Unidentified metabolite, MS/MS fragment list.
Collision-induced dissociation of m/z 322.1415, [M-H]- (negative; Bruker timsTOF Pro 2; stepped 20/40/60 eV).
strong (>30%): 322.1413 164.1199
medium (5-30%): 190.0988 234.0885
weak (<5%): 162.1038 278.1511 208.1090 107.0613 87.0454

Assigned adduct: [M-H]-. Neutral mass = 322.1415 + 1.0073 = 323.1488 Da.
At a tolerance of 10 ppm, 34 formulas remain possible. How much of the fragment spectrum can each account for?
C15H21N3O5 +2.0 ppm, 100%
C13H26NO6P -3.1 ppm, 100%
C9H22N7O4P +5.2 ppm, 100%
C13H18FN7O2 -5.6 ppm, 100%
In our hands C15H21N3O5 and C13H26NO6P covered the product ions equally; we went with C15H21N3O5 (+2.0 ppm, RDBE 7).
Reading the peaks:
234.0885 C11H12N3O3-, loss of C4H8O2
190.0988 C10H12N3O-, loss of C5H8O4
164.1199 C9H14N3-, loss of C6H6O5
162.1038 C9H12N3-, loss of C6H8O5
Q: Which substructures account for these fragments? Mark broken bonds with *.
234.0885 *C(=O)N1CCCC(c2nc(C)c(C(=O)O)[nH]2)C1
164.1199 *c1[nH]c(C2CCCN(*)C2)nc1C
162.1038 *c1[nH]c(C2CCCN(*)C2)nc1C
These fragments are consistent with 4-methyl-2-{1-[(oxolan-3-yloxy)carbonyl]piperidin-3-yl}-1H-imidazole-5-carboxylic acid, C15H21N3O5 (Cc1nc(C2CCCN(C(=O)OC3CCOC3)C2)[nH]c1C(=O)O).
